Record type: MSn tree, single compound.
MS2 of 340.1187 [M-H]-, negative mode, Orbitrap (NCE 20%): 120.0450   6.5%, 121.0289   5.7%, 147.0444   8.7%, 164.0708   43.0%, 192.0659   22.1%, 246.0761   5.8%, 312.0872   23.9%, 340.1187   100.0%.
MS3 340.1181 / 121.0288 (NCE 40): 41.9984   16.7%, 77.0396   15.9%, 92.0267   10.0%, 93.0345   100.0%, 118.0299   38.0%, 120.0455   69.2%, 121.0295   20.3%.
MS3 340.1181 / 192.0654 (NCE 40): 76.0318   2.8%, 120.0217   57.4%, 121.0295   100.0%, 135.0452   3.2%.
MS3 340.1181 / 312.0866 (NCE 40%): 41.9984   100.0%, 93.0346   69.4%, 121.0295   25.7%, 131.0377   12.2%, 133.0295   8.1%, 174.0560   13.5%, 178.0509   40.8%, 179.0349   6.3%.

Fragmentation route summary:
C19H18NO5-, minus C12H13NO3 gives C7H5O2-
C19H18NO5-, minus C9H8O2 gives C10H10NO3-
C19H18NO5-, minus C2H4 gives C17H14NO5-
What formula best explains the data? C19H19NO5
Report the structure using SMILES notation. COC(=O)c1ccc(C(=O)NCC2(O)CCOc3ccccc32)cc1
